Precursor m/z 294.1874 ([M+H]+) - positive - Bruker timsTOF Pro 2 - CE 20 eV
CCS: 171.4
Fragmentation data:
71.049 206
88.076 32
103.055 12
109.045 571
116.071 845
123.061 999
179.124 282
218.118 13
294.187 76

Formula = C17H24FNO2
Rdbe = 6
Smiles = CC(C)(C)CC(NC(=O)C1CCCO1)c1ccc(F)cc1
